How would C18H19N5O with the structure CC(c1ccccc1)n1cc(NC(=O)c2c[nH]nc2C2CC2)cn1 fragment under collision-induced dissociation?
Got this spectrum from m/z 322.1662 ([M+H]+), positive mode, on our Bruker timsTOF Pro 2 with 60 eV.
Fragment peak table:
above 30% of base peak at m/z 77.039 [C6H5+], 79.054 [C6H7+], 103.054 [C8H7+], 105.070 [C8H9+].
5-30% at m/z 80.050 [C5H6N+], 107.061 [C6H7N2+], 135.056 [C7H7N2O+].
below 5% at m/z 108.045.
CCS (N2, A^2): 184.7
